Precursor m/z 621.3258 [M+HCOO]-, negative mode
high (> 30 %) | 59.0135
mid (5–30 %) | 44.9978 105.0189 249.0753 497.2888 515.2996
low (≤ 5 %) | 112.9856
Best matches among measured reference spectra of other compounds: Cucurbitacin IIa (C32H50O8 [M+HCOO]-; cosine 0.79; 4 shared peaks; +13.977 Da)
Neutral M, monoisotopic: 576.3298
Formula: C32H48O9
Fragment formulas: 515.2996 C30H43O7-; 497.2888 C30H41O6-; 249.0753 C13H13O5-; 59.0135 C2H3O2-; 44.9978 CHO2-
Which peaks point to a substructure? 59.0135 = acetate or sugar cross-ring ion
Classification: Steroids and steroid derivatives / Steroid lactones
Origin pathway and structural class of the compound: Terpenoids; Steroids
Compound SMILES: COC1CC(OC2CCC3(C)C(CCC4C3CCC3(C)C(C5=CC(=O)OC5)C(OC(C)=O)CC43O)C2)OC(C)C1O
In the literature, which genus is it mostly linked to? Nerium
Which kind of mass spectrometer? Orbitrap ID-X
CE: NCE 20%
